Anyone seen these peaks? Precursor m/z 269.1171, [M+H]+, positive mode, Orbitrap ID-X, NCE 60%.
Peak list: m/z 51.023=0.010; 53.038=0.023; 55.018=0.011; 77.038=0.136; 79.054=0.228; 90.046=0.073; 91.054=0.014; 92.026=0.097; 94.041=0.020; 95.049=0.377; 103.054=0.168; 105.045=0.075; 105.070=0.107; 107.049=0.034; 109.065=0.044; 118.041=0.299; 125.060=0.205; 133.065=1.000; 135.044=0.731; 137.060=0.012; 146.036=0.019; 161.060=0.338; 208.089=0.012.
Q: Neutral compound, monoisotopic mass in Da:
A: 268.1099
Q: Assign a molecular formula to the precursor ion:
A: C17H17O3+
Q: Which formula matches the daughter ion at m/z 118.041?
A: C8H6O+
Q: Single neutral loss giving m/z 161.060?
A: C7H8O
Q: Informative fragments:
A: 135.044 = methylenedioxybenzyl or methoxybenzoyl, 77.038 = phenyl
Q: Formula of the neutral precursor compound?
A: C17H16O3
Q: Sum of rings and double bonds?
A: 10
Q: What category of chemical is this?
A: Phenylpropanoids and polyketides > Linear 1,3-diarylpropanoids > Chalcones and dihydrochalcones
Q: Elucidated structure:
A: COc1ccc(C=CC(=O)c2ccc(OC)cc2)cc1
Q: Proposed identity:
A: 4,4'-Dimethoxychalcone
